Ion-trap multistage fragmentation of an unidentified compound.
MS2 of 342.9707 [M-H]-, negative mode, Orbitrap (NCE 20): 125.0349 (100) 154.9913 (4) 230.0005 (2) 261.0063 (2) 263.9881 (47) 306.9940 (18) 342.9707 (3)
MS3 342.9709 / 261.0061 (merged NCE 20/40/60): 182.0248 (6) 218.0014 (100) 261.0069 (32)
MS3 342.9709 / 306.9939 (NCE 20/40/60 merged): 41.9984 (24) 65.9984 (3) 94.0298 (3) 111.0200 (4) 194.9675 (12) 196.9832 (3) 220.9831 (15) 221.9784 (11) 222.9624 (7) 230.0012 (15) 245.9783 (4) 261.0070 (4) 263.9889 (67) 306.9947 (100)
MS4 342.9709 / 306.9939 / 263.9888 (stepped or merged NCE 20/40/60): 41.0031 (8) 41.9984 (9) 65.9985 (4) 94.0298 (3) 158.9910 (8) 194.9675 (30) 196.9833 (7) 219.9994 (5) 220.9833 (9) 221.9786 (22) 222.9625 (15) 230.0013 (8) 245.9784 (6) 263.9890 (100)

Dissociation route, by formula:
C13H9Cl2N2O3S-, minus ClH gives C13H8ClN2O3S-, minus CHNO gives C12H7ClNO2S-
Q: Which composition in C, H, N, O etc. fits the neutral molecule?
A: C13H10Cl2N2O3S
Q: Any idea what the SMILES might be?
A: O=C(CSCc1cc(=O)[nH]c(=O)[nH]1)c1ccc(Cl)cc1Cl
